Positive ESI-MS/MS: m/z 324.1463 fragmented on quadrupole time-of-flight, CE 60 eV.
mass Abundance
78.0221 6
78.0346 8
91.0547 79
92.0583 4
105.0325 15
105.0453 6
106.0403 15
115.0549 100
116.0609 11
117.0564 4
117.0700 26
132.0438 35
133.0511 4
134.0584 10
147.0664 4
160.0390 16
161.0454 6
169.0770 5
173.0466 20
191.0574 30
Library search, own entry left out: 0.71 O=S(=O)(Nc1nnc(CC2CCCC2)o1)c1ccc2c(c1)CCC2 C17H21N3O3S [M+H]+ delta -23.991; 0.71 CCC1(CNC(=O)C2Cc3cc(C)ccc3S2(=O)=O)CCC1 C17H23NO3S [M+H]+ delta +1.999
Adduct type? [M+H]+
Candidate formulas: C14H18FN5O3 (-1.1 ppm), C17H17N5O2 (+2.5 ppm), C14H18F5N3 (-9.5 ppm); 35 CHNOPSFCl formulas within 10 ppm
Give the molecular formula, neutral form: C17H17N5O2
So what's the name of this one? 6-(2-hydroxyethyl)-N-[(1R,2S)-2-phenylcyclopropyl]-[1,2,4]triazolo[1,5-a]pyrimidine-2-carboxamide
In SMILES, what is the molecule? n1cc(CCO)cn2nc(C(=O)NC3CC3c3ccccc3)nc12
